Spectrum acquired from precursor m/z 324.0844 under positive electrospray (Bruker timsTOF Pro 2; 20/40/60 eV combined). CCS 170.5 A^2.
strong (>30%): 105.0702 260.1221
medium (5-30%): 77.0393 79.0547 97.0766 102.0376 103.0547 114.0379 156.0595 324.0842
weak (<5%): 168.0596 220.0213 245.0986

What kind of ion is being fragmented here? [M+H]+
Composition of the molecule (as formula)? C14H17N3O2S2
Molecular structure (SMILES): Cc1ccc(CS(=O)(=O)c2nnc(N3CCCC3)s2)cc1
